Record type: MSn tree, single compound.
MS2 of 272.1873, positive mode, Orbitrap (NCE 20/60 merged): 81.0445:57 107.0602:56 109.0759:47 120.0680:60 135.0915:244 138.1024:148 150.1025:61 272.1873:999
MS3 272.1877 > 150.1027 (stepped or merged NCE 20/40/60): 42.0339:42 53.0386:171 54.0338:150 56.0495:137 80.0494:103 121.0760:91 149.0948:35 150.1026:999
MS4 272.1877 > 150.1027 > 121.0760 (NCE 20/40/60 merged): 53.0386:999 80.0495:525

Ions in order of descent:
C15H22N5+ -(C7H10N2)-> C8H12N3+ -(CH3N)-> C7H9N2+
Adduct	[M+H]+
Formula	C15H21N5
Smiles	CCc1cc(N2CCC(c3ncc[nH]3)CC2)nc(C)n1
